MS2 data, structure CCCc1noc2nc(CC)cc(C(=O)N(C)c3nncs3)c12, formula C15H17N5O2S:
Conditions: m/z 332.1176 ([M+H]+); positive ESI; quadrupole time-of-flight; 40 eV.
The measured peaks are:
92.050[0.151]
104.050[0.220]
106.029[0.158]
107.037[0.434]
120.045[0.607]
135.056[0.118]
147.056[0.621] [C8H7N2O+]
162.068[0.121]
175.051[1.000] [C9H7N2O2+]
188.082[0.646] [C10H10N3O+]
189.080[0.207]
217.098[0.180] [C12H13N2O2+]
Ion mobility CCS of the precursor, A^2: 173.1
